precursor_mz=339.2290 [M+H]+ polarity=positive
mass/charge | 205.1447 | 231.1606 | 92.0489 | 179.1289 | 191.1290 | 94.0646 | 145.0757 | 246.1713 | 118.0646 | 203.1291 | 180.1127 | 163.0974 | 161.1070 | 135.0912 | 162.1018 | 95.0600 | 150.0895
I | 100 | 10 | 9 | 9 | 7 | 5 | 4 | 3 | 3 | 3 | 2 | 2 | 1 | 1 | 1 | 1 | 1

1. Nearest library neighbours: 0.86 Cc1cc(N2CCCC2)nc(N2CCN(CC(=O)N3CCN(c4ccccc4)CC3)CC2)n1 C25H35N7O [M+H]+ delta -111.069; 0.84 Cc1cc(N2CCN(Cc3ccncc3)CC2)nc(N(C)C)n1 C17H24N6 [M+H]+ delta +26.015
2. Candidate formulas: C19H26N6 (-0.5 ppm), C16H35O5P (-1.4 ppm), C17H35ClO4 (-2.0 ppm), C16H27FN6O (-3.9 ppm); 12 CHNOPSFCl formulas within 5 ppm
3. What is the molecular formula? C19H26N6
4. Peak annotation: 231.1606 C13H19N4+; 205.1447 C11H17N4+; 191.1290 C10H15N4+; 179.1289 C9H15N4+; 92.0489 C6H6N+
5. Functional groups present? tertiary amine; pyridine; piperazine; pyrrolidine; pyrimidine
6. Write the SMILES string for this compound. c1(N2CCCC2)cc(C)nc(N2CCN(Cc3cccnc3)CC2)n1
7. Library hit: 4-methyl-2-{4-[(pyridin-3-yl)methyl]piperazin-1-yl}-6-(pyrrolidin-1-yl)pyrimidine
8. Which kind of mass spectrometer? Orbitrap ID-X
9. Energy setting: NCE 60
